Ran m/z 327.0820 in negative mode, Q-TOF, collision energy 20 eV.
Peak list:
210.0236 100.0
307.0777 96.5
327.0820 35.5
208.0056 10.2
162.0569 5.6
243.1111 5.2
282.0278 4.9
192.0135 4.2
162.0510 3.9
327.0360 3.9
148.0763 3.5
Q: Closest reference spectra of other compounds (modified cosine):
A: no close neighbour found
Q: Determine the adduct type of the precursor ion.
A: [M-H]-
Q: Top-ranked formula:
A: C14H17FN2O4S
Q: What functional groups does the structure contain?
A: lactam, alcohol, sulfonamide, benzene ring, pyrrolidine
Q: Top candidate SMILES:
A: C1CNC(=O)c2cc(S(=O)(=O)N3CC(F)CC3CO)ccc21
